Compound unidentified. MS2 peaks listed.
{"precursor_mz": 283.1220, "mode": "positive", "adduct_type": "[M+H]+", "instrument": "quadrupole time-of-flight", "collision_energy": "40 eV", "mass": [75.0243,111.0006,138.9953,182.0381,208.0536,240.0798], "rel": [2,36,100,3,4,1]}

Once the [M+H]+ adduct is accounted for, M = 283.1220 - 1.0073 = 282.1147 Da.
27 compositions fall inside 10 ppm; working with C14H19ClN2O2 (+4.3 ppm; RDBE 6).
Subformula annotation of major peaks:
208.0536 C11H11ClNO+, loss of C3H9NO
138.9953 C7H4ClO+, loss of C7H16N2O
111.0006 C6H4Cl+, loss of C8H16N2O2
Interpreted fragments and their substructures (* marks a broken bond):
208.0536 *CCN(CC*)C(=O)c1ccc(Cl)cc1
138.9953 *C(=O)c1ccc(Cl)cc1
111.0006 *c1ccc(Cl)cc1
The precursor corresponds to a C14H19ClN2O2 species with structure CC(O)CN1CCN(C(=O)c2ccc(Cl)cc2)CC1.
Any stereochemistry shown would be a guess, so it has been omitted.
